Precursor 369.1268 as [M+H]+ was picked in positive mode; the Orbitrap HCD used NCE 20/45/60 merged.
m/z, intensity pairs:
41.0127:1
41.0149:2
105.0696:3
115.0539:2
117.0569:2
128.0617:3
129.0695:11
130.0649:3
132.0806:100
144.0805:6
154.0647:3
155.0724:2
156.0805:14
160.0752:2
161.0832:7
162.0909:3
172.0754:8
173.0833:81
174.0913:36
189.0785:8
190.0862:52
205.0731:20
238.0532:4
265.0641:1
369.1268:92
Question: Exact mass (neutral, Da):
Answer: 368.1195
Question: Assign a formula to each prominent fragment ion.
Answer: 174.0913 C11H12NO+, 173.0833 C11H11NO+, 172.0754 C11H10NO+, 156.0805 C11H10N+, 132.0806 C9H10N+
Question: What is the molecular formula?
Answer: C20H20N2O3S
Question: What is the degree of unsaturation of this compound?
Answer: 12
Question: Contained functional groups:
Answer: sulfonamide, benzene ring, pyridine
Question: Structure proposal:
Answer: Cc1cc(=O)[nH]c2c(C)cc(S(=O)(=O)N3CCc4ccccc4C3)cc12
